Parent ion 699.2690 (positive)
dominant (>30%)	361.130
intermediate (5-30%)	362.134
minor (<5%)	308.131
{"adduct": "[2M+Na]+", "formula": "C17H23ClN2O3", "precursor_ion": "C34H46Cl2N4NaO6+", "instrument": "Bruker timsTOF Pro 2", "collision_energy": "40 eV", "ccs": "253.3"}
